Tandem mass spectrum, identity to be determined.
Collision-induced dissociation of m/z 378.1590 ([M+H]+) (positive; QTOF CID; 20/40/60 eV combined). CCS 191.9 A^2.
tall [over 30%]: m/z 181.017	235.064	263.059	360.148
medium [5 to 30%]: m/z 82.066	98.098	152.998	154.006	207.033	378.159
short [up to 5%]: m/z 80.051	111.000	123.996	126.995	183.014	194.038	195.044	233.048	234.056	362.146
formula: C19H24ClN3O3
smiles: c1(Cl)ccc2onc(N3CCC(C(=O)N(C)CC(O)C4CC4)CC3)c2c1
